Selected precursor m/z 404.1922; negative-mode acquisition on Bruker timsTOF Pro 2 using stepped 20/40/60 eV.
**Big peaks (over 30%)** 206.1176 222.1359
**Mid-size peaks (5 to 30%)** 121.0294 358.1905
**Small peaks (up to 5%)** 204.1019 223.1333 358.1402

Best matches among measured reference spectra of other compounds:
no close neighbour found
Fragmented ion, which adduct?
[M+HCOO]-
Formula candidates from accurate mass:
C16H24F3N5O (+2.0 ppm), C15H29ClF3N3O (-3.1 ppm), C16H27F2N5S (-4.2 ppm), C18H25N5O3 (-4.9 ppm); 42 CHNOPSFCl formulas within 10 ppm
Formula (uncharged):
C18H25N5O3
Peak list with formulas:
358.1905 C18H24N5O3-; 222.1359 C10H16N5O-; 206.1176 C12H16NO2-; 204.1019 C12H14NO2-; 121.0294 C7H5O2-
Inferred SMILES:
N(Cc1ncnn1CC)C(=O)N1Cc2ccc(OC)cc2OC(C)(C)C1
